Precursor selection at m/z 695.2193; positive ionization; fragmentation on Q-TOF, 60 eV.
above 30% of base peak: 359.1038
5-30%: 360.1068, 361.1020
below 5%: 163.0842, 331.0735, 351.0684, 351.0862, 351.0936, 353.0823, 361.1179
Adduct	[2M+Na]+
Formula	C16H20N2O4S
Groups	amide; sulfonamide; benzene ring
Smiles	O=C(NC1CN(S(=O)(=O)c2cccc3c2OCC3)C1)C1CCC1
